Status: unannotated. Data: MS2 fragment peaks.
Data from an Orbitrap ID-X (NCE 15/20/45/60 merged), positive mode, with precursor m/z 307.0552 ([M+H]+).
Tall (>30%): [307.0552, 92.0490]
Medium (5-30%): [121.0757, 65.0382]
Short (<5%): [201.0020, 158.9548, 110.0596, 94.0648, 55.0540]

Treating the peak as [M+H]+ leaves a neutral of 307.0552 - 1.0073 = 306.0479 Da.
Allowing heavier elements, C13H15BrN4 fits at -0.3 ppm (RDBE 8).
My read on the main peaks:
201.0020 C7H10BrN2+, loss of C6H6N2
121.0757 C7H9N2+, loss of C6H7BrN2
92.0490 C6H6N+, loss of C7H10BrN3
65.0382 C5H5+, loss of C8H11BrN4
Parts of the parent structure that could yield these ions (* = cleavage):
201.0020 *CC(C*)Cn1cc(Br)cn1
92.0490 *Cc1cccnc1
These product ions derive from Brc1cnn(CC2CN(Cc3cccnc3)C2)c1, molecular formula C13H15BrN4.
